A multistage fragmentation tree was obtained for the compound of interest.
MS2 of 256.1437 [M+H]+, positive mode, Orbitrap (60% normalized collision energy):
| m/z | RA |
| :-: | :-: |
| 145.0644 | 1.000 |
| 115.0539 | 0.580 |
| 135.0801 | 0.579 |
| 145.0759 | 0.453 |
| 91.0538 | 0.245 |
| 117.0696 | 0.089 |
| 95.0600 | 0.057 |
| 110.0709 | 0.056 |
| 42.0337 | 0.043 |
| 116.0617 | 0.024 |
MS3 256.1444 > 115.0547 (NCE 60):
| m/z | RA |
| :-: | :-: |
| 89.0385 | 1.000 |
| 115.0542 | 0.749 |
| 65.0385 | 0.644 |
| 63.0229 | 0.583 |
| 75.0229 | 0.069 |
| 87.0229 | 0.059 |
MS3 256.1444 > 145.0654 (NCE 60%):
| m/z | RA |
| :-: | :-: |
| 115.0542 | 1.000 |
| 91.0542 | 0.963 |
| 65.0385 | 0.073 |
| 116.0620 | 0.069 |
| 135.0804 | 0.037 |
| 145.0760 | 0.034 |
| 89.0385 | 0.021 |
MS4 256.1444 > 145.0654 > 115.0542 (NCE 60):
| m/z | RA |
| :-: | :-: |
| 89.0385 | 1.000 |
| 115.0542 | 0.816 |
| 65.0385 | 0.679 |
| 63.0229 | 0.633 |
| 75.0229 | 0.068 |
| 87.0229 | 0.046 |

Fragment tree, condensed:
C15H18N3O+ -(C6H11N3O)-> C9H7+
C15H18N3O+ -(C5H9N3)-> C10H9O+ -(CH2O)-> C9H7+
{"formula": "C15H17N3O", "smiles": "Cc1n[nH]c(C)c1NC(=O)c1ccc2c(c1)CCC2", "name": "N-(3,5-dimethyl-1H-pyrazol-4-yl)-2,3-dihydro-1H-indene-5-carboxamide"}
